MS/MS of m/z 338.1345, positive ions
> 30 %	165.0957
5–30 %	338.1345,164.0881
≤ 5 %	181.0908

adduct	[M+H]+
formula	C16H20FN3O2S
fragments	164.0881 C10H11FN+
smiles	Cc1ccc(F)c2c1N(S(=O)(=O)c1cn(C(C)C)cn1)CCC2
name	5-fluoro-8-methyl-1-{[1-(propan-2-yl)-1H-imidazol-4-yl]sulfonyl}-1,2,3,4-tetrahydroquinoline
instrument	Bruker timsTOF Pro 2
collision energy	20 eV
ccs	174.0
